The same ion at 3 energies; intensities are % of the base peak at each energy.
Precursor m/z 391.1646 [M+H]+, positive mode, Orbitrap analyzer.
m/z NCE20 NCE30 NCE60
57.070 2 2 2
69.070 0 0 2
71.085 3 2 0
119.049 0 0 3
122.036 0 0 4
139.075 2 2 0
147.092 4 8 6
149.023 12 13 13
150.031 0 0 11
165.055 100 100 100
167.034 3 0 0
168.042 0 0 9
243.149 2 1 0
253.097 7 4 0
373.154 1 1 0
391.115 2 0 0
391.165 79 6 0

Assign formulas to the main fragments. 165.055 C9H9O3+; 150.031 C8H6O3+; 149.023 C8H5O3+. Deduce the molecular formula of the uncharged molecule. C23H22N2O4. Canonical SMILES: COc1cccc(OC)c1C(=O)Nc1cccc(NC(=O)c2ccccc2C)c1.
